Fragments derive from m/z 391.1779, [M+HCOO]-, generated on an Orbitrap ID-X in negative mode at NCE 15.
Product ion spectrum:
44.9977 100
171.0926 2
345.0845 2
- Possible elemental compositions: C13H24ClFN8 (+0.1 ppm), C21H22N4O (+1.0 ppm), C9H25F2N8O2P (-2.7 ppm), C19H27N2O2P (-3.8 ppm), C12H28ClFN4O4 (+4.0 ppm); 24 CHNOPSFCl formulas within 5 ppm
- What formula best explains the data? C21H22N4O
- Inferred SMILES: CCC(C(=O)N1CC(n2cc(-c3ccccc3)nn2)C1)c1ccccc1
